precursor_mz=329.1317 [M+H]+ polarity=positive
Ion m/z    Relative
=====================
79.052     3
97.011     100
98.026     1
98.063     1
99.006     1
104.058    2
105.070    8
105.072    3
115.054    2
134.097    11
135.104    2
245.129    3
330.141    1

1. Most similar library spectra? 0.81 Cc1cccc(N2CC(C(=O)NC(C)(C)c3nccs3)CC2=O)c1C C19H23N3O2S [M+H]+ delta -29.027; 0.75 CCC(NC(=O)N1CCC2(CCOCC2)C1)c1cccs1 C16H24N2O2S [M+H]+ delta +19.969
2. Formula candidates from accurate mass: C18H20N2O2S (-0.4 ppm), C26H16 (-2.4 ppm), C11H17FN8OS (+4.3 ppm), C15H21ClF4O (+8.3 ppm), C13H26FO4PS (-8.9 ppm); 60 CHNOPSFCl formulas within 10 ppm
3. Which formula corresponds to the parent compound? C18H20N2O2S
4. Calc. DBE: 10
5. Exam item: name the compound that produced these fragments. (2R)-5-oxo-N-(2-phenylethyl)-N-[(thiophen-2-yl)methyl]pyrrolidine-2-carboxamide
6. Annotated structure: O=C1CCC(C(=O)N(CCc2ccccc2)Cc2cccs2)N1
7. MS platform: Bruker timsTOF Pro 2
8. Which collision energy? stepped 20/40/60 eV
9. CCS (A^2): 174.3
